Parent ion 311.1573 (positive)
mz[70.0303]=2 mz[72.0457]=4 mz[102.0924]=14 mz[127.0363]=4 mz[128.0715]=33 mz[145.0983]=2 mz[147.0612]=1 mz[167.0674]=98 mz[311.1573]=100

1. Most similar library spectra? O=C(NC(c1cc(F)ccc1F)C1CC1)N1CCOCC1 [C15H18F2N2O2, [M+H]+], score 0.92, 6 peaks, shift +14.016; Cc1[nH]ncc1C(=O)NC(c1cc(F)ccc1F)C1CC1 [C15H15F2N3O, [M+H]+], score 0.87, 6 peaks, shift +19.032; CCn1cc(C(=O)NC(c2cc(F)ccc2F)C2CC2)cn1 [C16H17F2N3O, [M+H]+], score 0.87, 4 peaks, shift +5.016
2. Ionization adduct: [M+H]+
3. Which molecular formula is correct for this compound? C16H20F2N2O2
4. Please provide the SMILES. CC1COCCN1C(=O)NC(c1cc(F)ccc1F)C1CC1
5. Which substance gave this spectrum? N-[cyclopropyl(2,5-difluorophenyl)methyl]-3-methylmorpholine-4-carboxamide
6. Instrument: Bruker timsTOF Pro 2
7. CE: 20 eV
8. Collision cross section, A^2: 171.1
